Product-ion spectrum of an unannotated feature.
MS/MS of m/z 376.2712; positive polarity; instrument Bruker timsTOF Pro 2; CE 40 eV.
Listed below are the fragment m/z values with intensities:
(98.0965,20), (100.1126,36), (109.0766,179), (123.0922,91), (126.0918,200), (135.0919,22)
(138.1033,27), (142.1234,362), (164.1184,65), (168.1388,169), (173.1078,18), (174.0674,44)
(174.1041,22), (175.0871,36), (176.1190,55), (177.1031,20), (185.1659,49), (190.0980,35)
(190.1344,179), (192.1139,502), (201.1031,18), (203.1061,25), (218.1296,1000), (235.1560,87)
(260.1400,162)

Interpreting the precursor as [M+H]+ gives M = 376.2712 - 1.0073, i.e. 375.2639 Da.
Considering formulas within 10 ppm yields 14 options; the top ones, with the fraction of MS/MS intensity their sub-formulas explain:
C20H33N5O2 +1.3 ppm, 100%
C15H34ClN9 +3.6 ppm, 67%
C18H32F3N5 +7.8 ppm, 66%
m/z 142.1234 unexplained by C15H34ClN9; explained by C20H33N5O2 as C8H16NO+.
The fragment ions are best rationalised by C20H33N5O2 (delta +1.3 ppm, RDBE 7).
So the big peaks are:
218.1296 C12H16N3O+, loss of C8H18N2O
192.1139 C10H14N3O+, loss of C10H20N2O
190.1344 C11H16N3+, loss of C9H18N2O2
168.1388 C10H18NO+, loss of C10H16N4O
142.1234 C8H16NO+, loss of C12H18N4O
126.0918 C7H12NO+, loss of C13H22N4O
109.0766 C6H9N2+, loss of C14H25N3O2
Annotation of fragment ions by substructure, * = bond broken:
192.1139 *C1CCC(=O)NC1c1cnn(CC)c1
168.1388 *C(C)CC(=O)N1CCCCCC1
142.1234 *CC(=O)N1CCCCCC1
126.0918 *C(=O)N1CCCCCC1
Spectrum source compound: CCn1cc(C2NC(=O)CCC2NC(C)CC(=O)N2CCCCCC2)cn1, C20H33N5O2.
